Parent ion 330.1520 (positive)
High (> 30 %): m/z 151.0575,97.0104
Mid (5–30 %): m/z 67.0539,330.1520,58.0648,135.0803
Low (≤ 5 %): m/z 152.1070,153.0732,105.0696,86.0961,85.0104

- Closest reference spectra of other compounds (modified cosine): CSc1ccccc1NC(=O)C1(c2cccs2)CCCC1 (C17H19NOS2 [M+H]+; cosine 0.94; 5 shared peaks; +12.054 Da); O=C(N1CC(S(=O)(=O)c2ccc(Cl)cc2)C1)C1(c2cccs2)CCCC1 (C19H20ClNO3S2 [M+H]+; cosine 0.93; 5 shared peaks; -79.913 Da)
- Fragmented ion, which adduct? [M+H]+
- Possible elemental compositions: C19H23NO2S (-0.7 ppm), C13H22F3NO5 (-0.9 ppm), C16H24FNO3S (-4.2 ppm); 20 CHNOPSFCl formulas within 5 ppm
- Molecular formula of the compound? C19H23NO2S
- Sum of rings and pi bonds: 9
- Structure, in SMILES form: COc1cccc(CCNC(=O)C2(c3cccs3)CCCC2)c1
- Which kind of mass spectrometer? Orbitrap ID-X
- Collision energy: NCE 20/30/60 merged
